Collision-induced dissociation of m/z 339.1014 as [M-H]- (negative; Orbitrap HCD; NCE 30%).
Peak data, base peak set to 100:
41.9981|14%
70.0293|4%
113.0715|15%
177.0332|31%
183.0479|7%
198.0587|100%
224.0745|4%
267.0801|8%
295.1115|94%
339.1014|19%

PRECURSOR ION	C15H19N2O5S-
NEUTRAL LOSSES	CO2 (carbon dioxide) to 295.1115
DIAGNOSTIC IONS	41.9981 = cyanate
FORMULA	C15H20N2O5S
RDBE	7
SMILES	CC(C)c1ccc(C(=O)O)cc1S(=O)(=O)N1CCNC(=O)CC1
